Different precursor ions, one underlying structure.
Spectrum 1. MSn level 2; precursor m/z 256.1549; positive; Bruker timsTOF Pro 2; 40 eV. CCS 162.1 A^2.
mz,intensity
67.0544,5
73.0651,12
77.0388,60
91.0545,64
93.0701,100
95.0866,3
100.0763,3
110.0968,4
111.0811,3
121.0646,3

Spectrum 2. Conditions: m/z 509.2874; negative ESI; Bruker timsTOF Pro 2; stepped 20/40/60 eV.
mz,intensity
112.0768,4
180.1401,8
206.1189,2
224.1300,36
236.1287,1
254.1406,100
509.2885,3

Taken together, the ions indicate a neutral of 255.1476 from 256.1549 as [M+H]+, 255.1473 from 509.2874 as [2M-H]-.
FORMULA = C13H21NO4
FRAGMENTS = from the [2M-H]- precursor, 254.1406 C13H20NO4-; 224.1300 C12H18NO3-; 180.1401 C11H18NO-; 112.0768 C6H10NO-
SMILES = C12CC(C(=O)O)CC1C(NC(=O)C(C)(C)CO)C2
NAME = rac-(1R,5R,6S)-6-(3-hydroxy-2,2-dimethylpropanamido)bicyclo[3.2.0]heptane-3-carboxylic acid
